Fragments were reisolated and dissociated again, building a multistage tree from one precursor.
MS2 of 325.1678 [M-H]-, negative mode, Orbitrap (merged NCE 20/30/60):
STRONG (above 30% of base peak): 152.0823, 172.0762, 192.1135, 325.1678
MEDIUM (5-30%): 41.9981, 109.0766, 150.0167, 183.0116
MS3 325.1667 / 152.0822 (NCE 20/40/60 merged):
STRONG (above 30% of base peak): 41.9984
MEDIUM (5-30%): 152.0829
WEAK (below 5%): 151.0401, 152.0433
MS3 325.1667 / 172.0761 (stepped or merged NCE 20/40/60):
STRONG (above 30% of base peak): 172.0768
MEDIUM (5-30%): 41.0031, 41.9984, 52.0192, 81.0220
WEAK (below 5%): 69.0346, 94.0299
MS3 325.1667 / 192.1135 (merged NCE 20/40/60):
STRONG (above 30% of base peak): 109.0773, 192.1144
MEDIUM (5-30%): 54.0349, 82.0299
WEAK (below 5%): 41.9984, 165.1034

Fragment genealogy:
C18H21N4O2-, minus C11H11NO gives C7H10N3O-
C18H21N4O2-, minus C7H11N3O gives C11H10NO-
C18H21N4O2-, minus C8H7NO gives C10H14N3O-
1. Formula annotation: C18H22N4O2
2. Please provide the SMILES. CCc1nn(C)cc1C(=O)NC1CCC(=O)NC1c1ccccc1
